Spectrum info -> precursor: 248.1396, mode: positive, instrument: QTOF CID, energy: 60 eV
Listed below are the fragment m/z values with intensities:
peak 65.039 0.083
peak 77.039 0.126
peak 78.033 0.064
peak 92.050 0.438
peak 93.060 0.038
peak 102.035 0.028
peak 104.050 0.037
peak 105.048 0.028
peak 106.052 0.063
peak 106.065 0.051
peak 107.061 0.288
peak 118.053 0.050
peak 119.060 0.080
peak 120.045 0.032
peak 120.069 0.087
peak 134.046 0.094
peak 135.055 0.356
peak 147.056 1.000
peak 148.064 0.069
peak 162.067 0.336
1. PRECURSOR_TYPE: [M+H]+
2. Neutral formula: C13H17N3O2
3. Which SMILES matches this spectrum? CC(C)(C)C(=O)NCc1ccc2[nH]c(=O)[nH]c2c1
